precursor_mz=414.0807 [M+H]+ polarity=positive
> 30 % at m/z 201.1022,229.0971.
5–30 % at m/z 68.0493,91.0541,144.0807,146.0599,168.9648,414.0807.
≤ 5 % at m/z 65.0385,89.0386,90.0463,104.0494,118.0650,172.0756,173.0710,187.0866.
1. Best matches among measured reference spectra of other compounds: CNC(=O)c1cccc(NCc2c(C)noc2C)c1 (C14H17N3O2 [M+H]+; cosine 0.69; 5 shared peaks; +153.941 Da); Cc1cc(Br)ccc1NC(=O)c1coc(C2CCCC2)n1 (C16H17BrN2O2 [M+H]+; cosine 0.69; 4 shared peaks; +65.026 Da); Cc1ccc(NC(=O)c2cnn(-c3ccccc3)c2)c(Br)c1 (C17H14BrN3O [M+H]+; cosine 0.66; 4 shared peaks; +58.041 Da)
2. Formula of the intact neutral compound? C20H20BrN3O2
3. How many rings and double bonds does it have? 12
4. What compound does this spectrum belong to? N-[(4-BROMOPHENYL)METHYL]-3-(3,8-DIMETHYL-4-OXO-3,4-DIHYDROQUINAZOLIN-2-YL)PROPANAMIDE
5. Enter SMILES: Cc1cccc2c(=O)n(C)c(CCC(=O)NCc3ccc(Br)cc3)nc12
6. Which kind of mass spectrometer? Orbitrap ID-X, MSn scans merged into one pseudo-MS2
7. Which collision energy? merged NCE 20/30/40/60
